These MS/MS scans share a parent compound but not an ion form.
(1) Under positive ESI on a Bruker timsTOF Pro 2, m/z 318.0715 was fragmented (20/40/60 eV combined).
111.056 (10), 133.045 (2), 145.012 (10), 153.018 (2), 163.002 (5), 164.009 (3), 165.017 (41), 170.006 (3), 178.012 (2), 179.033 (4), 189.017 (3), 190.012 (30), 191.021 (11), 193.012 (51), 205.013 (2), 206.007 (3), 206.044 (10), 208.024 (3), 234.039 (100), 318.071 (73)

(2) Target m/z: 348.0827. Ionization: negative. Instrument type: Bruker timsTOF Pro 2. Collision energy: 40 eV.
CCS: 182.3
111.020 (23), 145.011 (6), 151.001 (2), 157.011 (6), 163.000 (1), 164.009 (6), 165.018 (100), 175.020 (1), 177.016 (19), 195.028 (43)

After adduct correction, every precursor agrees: 349.0904 from 318.0715 as [M+H-CH3OH]+; 349.0900 from 348.0827 as [M-H]-.
{"formula": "C16H16FN3O3S", "fragments": "from the [M+H-CH3OH]+ precursor, 234.039 C12H9FNOS+, 193.012 C10H6FOS+, 191.021 C10H6FNS+, 190.012 C10H5FNS+, 165.017 C9H6FS+", "smiles": "COCc1c(C(=O)NC(C)c2nc(C)no2)sc2cccc(F)c12"}
